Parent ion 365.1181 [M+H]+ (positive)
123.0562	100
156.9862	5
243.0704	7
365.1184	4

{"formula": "C17H18ClFN4O2", "precursor_ion": "C17H19ClFN4O2+", "smiles": "c1cc(C(=O)N2CCN(C(=O)c3cn[nH]c3CC)CC2)c(Cl)cc1F", "instrument": "Bruker timsTOF Pro 2", "collision_energy": "20 eV", "ccs": "187.1"}
